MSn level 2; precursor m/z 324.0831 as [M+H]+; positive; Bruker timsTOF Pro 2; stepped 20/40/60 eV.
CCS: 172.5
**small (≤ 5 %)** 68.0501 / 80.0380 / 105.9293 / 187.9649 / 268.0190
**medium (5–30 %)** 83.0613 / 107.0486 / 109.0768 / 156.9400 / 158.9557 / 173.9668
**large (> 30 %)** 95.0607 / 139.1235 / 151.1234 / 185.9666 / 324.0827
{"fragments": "185.9666 C5H5BrN3+, 151.1234 C9H15N2+, 139.1235 C8H15N2+, 95.0607 C5H7N2+, 83.0613 C4H7N2+", "formula": "C13H18BrN5", "groups": "aniline nitrogen; pyrazole; pyrimidine; aryl bromide", "smiles": "CCCCn1cc(CNc2ncc(Br)cn2)c(C)n1"}
